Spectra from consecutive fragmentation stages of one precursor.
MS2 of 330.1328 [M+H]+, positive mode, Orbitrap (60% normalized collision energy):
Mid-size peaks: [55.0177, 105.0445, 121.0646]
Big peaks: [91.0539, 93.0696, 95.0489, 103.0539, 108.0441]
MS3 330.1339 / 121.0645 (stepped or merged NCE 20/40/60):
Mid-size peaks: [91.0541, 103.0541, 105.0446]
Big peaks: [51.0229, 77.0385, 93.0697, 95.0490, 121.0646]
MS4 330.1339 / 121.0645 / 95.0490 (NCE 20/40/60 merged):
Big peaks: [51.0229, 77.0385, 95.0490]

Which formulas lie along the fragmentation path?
C18H20NO5+, minus C10H11NO4 gives C8H9O+, minus C2H2 gives C6H7O+
1. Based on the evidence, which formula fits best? C18H19NO5
2. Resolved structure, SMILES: C(COc1ccc(NC(=O)CCC(=O)O)cc1)Oc1ccccc1
3. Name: 4-oxo-4-[4-(2-phenoxyethoxy)anilino]butanoic acid
